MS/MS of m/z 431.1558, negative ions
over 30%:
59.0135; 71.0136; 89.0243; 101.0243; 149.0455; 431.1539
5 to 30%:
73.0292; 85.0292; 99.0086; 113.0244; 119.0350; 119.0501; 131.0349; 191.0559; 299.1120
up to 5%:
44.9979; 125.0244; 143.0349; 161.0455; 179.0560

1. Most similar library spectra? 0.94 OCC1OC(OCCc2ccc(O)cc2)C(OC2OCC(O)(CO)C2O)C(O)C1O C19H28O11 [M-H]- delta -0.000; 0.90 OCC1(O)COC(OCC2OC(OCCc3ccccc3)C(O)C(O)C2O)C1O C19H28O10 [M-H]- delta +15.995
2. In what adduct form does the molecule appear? [M-H]-
3. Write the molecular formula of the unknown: C19H28O11
4. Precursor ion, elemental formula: C19H27O11-
5. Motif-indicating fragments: 113.0244 = hexuronic-acid or hexose ring fragment; 59.0135 = acetate or sugar cross-ring ion
6. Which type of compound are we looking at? Carbohydrates and carbohydrate conjugates
7. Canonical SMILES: OCC1(O)COC(OCC2OC(OCCc3ccc(O)cc3)C(O)C(O)C2O)C1O
8. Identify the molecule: Osmanthuside H
9. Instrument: Orbitrap ID-X
10. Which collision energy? NCE 20/30/60 merged
